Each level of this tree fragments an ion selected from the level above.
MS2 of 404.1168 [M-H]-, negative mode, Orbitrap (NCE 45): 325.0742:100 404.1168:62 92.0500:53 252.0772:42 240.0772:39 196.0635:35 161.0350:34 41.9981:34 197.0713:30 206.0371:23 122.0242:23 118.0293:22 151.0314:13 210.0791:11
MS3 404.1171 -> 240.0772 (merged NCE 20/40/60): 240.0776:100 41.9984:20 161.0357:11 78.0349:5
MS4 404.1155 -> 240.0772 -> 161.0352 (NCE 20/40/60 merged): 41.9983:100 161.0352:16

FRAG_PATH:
C23H19ClN3O2- -(C10H9Cl)-> C13H10N3O2- -(C5H5N)-> C8H5N2O2-
{"formula": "C23H20ClN3O2", "smiles": "O=C(NCC1(c2ccc(Cl)cc2)CC1)c1ccc(NC(=O)c2ccncc2)cc1"}
